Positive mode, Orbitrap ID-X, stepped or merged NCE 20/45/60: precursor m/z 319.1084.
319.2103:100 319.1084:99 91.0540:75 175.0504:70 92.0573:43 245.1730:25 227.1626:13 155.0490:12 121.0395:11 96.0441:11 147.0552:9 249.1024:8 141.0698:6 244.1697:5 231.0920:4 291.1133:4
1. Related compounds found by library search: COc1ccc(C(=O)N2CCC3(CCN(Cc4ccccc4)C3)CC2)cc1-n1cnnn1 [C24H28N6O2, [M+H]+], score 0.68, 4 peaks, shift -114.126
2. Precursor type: [M+H]+
3. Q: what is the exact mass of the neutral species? 318.1004
4. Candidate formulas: C13H19ClF4O2 (+0.5 ppm), C19H14N2O3 (+2.1 ppm), C11H24ClO6P (+3.8 ppm); 34 CHNOPSFCl formulas within 5 ppm
5. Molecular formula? C19H14N2O3
6. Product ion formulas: 175.0504 C9H7N2O2+, 155.0490 C11H7O+, 91.0540 C7H7+
7. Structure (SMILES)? O=C1CC2c3ccccc3C1C1C(=O)N(c3cccnc3)C(=O)C21
8. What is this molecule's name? 11-(3-pyridinyl)-11-azatetracyclo[6.5.2.0~2,7~.0~9,13~]pentadeca-2,4,6-triene-10,12,14-trione
